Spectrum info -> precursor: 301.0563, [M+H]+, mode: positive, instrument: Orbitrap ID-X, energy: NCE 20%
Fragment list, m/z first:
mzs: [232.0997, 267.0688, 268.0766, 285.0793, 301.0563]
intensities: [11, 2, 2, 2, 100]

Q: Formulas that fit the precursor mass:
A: C16H13ClN2S (+0.8 ppm), C9H13FO10 (-0.8 ppm), C11H16ClF2O3P (-1.1 ppm), C9H12F3N2O4P (+1.2 ppm), C12H12O9 (+3.0 ppm); 31 CHNOPSFCl formulas within 5 ppm
Q: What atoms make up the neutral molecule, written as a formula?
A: C16H13ClN2S
Q: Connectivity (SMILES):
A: c1c(Cl)ccc2c1C(c1ccccc1C)=NCC(=S)N2
